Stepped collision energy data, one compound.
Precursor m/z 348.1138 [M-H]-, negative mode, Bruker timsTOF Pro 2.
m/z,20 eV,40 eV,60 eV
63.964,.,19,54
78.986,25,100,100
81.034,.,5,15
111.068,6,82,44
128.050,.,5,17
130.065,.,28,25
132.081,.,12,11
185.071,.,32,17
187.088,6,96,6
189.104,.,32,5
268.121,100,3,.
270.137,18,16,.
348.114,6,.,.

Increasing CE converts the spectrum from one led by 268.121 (C14H14N5O-) to one led by 78.986 (CH3O2S-).
Q: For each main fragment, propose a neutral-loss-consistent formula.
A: 270.137 C14H16N5O-, 268.121 C14H14N5O-, 189.104 C11H13N2O-, 187.088 C11H11N2O-, 132.081 C9H10N-, 130.065 C9H8N-, 111.068 C4H7N4-, 81.034 C5H5O-
Q: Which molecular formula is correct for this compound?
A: C15H19N5O3S
Q: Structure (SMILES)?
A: CN(Cc1nnc[nH]1)C(=O)C1Cc2ccccc2CN1S(C)(=O)=O
